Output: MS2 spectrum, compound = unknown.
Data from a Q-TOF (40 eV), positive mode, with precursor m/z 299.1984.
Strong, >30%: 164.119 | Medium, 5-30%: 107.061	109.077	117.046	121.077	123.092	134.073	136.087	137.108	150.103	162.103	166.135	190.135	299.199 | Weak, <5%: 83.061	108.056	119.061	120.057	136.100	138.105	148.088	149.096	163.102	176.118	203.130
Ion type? [M+H]+. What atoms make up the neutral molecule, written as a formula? C16H22N6. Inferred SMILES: CCc1nc(C)cc(N2CCN(c3ccc(N)nc3)CC2)n1.
